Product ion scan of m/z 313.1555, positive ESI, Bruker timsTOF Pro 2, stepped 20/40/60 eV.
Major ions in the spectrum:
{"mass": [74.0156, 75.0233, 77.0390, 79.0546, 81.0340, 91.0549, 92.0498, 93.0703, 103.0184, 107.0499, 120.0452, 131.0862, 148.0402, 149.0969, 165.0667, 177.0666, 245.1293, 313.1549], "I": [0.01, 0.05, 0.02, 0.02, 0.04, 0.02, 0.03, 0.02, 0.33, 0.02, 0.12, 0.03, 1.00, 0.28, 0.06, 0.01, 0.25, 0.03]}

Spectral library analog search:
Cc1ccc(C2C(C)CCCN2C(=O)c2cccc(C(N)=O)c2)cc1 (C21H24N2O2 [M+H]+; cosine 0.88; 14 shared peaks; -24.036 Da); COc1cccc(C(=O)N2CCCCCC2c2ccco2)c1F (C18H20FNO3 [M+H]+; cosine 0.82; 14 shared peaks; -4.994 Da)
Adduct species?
[M+H]+
Anyone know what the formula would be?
C18H20N2O3
Structure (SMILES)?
CC1CCN(C(=O)c2ccc(C(N)=O)cc2)C(c2ccco2)C1
What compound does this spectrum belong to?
4-[2-(furan-2-yl)-4-methylpiperidine-1-carbonyl]benzamide
